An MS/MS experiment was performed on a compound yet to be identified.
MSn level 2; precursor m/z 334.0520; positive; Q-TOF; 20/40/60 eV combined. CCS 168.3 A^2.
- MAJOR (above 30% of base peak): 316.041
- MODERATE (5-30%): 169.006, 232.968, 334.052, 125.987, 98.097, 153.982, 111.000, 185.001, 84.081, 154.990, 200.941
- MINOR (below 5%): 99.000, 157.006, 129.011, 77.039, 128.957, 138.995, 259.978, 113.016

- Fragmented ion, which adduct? [M+H]+
- Which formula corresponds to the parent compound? C13H16ClNO5S
- What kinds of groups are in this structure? carboxylic acid; methoxy; sulfonamide; benzene ring; pyrrolidine; aryl chloride
- In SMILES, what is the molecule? COc1c(C(=O)O)cc(Cl)cc1S(=O)(=O)N1CCC(C)C1
